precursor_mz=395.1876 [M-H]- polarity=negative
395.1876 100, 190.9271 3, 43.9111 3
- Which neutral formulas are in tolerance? C14H29FN6O4S (-1.6 ppm), C22H33FOS2 (-2.0 ppm), C24H28O5 (+3.0 ppm), C22H25FN4O2 (-3.2 ppm); 42 CHNOPSFCl formulas within 5 ppm
- Candidate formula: C22H25FN4O2
- Instrument: Orbitrap ID-X
- Collision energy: NCE 20%
